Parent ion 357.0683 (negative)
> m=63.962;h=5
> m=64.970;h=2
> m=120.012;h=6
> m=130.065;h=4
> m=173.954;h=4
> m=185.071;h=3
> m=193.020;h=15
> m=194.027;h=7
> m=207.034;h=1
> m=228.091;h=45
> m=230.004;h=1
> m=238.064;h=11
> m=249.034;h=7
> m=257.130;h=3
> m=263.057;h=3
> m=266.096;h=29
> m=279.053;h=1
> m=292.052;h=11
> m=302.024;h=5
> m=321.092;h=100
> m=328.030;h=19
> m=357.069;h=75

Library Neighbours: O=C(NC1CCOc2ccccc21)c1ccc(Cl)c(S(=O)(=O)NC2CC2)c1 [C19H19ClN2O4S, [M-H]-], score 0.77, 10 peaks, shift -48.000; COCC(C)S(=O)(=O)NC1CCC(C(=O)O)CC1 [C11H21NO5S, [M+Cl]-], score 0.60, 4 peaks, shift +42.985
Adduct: [M-H]-
Neutral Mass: 358.0754
Candidate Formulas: C15H19ClN2O4S (+0.5 ppm), C19H13F3N2S (+1.2 ppm), C14H14N8S2 (-7.6 ppm); 137 CHNOPSFCl formulas within 10 ppm
Formula: C15H19ClN2O4S
Fragments: 328.030 C13H13ClN2O4S-, 321.092 C15H17N2O4S-, 292.052 C13H12N2O4S-
Smiles: O=C(NCC1CCCO1)c1ccc(Cl)c(S(=O)(=O)NC2CC2)c1
Name: 4-chloro-3-(cyclopropylsulfamoyl)-N-[(oxolan-2-yl)methyl]benzamide
Instrument: Bruker timsTOF Pro 2
Collision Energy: stepped 20/40/60 eV
Ccs: 181.2
